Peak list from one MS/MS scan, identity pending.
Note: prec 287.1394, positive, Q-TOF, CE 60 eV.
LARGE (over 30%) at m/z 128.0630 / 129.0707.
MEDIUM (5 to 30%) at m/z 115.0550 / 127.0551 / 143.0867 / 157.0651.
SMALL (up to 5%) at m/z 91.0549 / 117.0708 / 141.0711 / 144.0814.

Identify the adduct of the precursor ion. [M+H]+
Which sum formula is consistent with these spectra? C16H18N2O3
Identify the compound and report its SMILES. CCNC(=O)CN1C(=O)CC2(CCc3ccccc32)C1=O
